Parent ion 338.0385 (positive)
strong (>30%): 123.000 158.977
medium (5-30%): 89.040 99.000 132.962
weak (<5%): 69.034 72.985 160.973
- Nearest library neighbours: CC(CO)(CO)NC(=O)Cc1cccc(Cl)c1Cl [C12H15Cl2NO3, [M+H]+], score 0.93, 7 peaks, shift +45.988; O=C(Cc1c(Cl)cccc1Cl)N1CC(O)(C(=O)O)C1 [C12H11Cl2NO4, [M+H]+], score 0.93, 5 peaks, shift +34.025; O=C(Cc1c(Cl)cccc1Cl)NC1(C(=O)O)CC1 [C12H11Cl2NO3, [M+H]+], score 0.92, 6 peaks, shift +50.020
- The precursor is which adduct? [M+H]+
- Based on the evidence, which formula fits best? C13H17Cl2NO3S
- Give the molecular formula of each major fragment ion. 158.977 C7H5Cl2+; 123.000 C7H4Cl+; 89.040 C7H5+
- Connectivity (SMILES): CC(CS(C)(=O)=O)C(=O)N(C)Cc1cccc(Cl)c1Cl
- So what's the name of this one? N-[(2,3-dichlorophenyl)methyl]-3-methanesulfonyl-N,2-dimethylpropanamide
- Instrument: Bruker timsTOF Pro 2
- Which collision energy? 60 eV
- Collision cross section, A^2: 169.9
